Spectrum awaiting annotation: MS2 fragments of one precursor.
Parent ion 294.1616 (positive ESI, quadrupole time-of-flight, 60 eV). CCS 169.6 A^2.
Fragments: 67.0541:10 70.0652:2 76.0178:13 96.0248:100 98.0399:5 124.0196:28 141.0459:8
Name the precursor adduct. [M+H]+. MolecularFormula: C15H20FN3O2. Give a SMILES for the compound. O=C(NC1CCCC1N1CCC(O)C1)c1cncc(F)c1. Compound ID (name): 5-fluoro-N-[(1R,2S)-2-(3-hydroxypyrrolidin-1-yl)cyclopentyl]pyridine-3-carboxamide.
